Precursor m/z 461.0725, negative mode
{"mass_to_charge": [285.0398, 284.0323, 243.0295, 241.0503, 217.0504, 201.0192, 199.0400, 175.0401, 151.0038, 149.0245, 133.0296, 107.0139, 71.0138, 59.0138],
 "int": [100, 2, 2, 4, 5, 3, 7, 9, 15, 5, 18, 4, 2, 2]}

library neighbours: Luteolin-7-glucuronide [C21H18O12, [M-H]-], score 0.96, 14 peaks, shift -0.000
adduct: [M-H]-
formula: C21H18O12
fragments: 285.0398 C15H9O6-; 241.0503 C14H9O4-; 175.0401 C10H7O3-; 151.0038 C7H3O4-; 149.0245 C8H5O3-; 133.0296 C8H5O2-; 107.0139 C6H3O2-
neutral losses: C6H8O6 (an anhydro-hexuronic acid) to 285.0398
diagnostic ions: 151.0038 = flavonoid A-ring RDA ion (1,3A-), 59.0138 = acetate or sugar cross-ring ion
np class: Shikimates and Phenylpropanoids; Flavonoids
groups: carboxylic acid; phenol; alcohol; glycoside; benzene ring
smiles: O=C(O)C1OC(Oc2cc(-c3cc(=O)c4c(O)cc(O)cc4o3)ccc2O)C(O)C(O)C1O
name: Luteolin 3'-o-glucuronide
main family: Lamiaceae
instrument: Orbitrap ID-X
collision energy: 60% (normalized)
